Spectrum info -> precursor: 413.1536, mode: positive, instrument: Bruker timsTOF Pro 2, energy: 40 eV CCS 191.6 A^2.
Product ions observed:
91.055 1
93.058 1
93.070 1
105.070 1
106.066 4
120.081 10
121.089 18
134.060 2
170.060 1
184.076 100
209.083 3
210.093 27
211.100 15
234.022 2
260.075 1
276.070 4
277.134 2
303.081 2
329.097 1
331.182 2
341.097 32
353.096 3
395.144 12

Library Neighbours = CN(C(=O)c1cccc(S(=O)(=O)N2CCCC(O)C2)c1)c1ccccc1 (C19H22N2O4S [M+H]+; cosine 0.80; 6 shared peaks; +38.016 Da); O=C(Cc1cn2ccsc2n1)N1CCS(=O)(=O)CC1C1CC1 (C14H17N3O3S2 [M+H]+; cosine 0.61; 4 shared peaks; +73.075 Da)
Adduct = [M+H]+
Candidate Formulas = C22H24N2O4S (+1.6 ppm), C16H24ClF3N4O3 (-6.3 ppm), C12H27F3N4O4S2 (+9.1 ppm); 175 CHNOPSFCl formulas within 10 ppm
Formula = C22H24N2O4S
Fragments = 395.144 C22H23N2O3S+; 341.097 C18H17N2O3S+; 276.070 C14H14NO3S+; 210.093 C14H12NO+; 121.089 C8H11N+; 120.081 C8H10N+; 106.066 C7H8N+
Smiles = OC1C2CC3CN(S(=O)(=O)c4cccc(C(=O)N(C)c5ccccc5)c4)C1C3C2
